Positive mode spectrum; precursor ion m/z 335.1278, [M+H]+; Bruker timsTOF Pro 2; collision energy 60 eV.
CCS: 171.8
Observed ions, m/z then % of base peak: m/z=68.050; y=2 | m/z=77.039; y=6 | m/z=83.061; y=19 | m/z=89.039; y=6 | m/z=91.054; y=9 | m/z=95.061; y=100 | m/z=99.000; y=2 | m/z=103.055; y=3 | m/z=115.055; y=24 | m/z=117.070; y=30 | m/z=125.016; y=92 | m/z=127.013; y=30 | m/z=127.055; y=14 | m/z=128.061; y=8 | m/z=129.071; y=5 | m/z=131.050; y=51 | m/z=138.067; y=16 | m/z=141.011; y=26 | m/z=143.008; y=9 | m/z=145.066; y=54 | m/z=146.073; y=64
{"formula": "C16H19ClN4O2", "smiles": "Cn1cc(CNC(=O)NC2CCCOc3cc(Cl)ccc32)cn1"}
